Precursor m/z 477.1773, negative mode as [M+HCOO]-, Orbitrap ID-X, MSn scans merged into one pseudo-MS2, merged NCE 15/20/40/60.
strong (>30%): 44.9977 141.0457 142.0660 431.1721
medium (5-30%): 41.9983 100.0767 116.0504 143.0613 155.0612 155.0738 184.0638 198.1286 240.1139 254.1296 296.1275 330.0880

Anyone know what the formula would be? C24H24N4O4
Precursor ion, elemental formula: C25H25N4O6-
Index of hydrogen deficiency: 15
Proposed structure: CC(C)Cc1nnc(-c2cc3ccccc3n2CC(=O)NCc2ccc3c(c2)OCO3)o1
